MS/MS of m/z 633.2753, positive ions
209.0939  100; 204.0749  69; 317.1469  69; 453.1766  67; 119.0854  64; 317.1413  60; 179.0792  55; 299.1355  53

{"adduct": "[2M+H]+", "formula": "C16H17FN4O2", "precursor_ion": "C32H35F2N8O4+", "fragments": "317.1413 C16H18FN4O2+, 204.0749 C10H10N3O2+", "groups": "amide; pyridine; piperazine; aryl fluoride", "smiles": "Cc1cc(C(=O)N2CCN(c3ncccc3F)CC2)cc(O)n1", "instrument": "Bruker timsTOF Pro 2", "collision_energy": "60 eV", "ccs": "246.0"}
